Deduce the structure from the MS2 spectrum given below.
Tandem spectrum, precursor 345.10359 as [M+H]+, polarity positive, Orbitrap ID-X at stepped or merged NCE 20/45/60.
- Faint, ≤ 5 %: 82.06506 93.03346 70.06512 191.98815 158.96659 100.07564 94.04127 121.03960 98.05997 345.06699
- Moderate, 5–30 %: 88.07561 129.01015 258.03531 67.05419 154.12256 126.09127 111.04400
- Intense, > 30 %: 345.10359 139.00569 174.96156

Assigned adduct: [M+H]+. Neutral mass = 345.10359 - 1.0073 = 344.0963 Da.
Elemental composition C15H21ClN2O3S (+0.5 ppm, RDBE 6), picked from 48 formulas within 5 ppm.
Fragments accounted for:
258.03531 C11H13ClNO2S+, loss of morpholine (C4H9NO)
174.96156 C6H4ClO2S+, loss of C9H18N2O
154.12256 C9H16NO+, loss of C6H6ClNO2S
126.09127 C7H12NO+, loss of C8H10ClNO2S
88.07561 C4H10NO+, loss of C11H12ClNO2S
82.06506 C5H8N+, loss of C10H14ClNO3S
67.05419 C5H7+, loss of C10H15ClN2O3S
Hence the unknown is Clc1ccccc1S(=O)(=O)NCC1(N2CCOCC2)CCC1, corresponding to C15H21ClN2O3S.
